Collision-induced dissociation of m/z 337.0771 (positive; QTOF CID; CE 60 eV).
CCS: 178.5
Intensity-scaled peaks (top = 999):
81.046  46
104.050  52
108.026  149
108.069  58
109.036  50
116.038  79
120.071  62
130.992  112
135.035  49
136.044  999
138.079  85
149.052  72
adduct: [M+H]+
formula: C14H13FN4O3S
fragments: 138.079 C7H10N2O+; 135.035 C7H4FN2+; 108.026 C6H3FN+
smiles: N#Cc1ccc(F)c(NS(=O)(=O)c2cnn(C3CCOC3)c2)c1
